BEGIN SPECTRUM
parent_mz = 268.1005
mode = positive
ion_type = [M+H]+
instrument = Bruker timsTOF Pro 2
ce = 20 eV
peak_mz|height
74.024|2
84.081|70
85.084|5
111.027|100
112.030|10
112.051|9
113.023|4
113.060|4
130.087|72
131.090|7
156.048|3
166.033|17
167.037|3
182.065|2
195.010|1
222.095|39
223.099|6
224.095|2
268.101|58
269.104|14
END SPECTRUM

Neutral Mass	267.0929
Precursor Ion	C13H18NO3S+
Fragments	222.095 C12H16NOS+, 166.033 C8H8NOS+, 130.087 C6H12NO2+, 113.060 C6H9O2+, 113.023 C5H5O3+, 112.051 C6H8O2+, 111.027 C6H7S+, 84.081 C5H10N+
Neutral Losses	CH2O2 (formic acid (or H2O + CO)) to 222.095
Formula	C13H17NO3S
Rdbe	6
Groups	carboxylic acid, amide, thiophene
Smiles	Cc1ccc(CC(=O)NC(CC2CC2)C(=O)O)s1
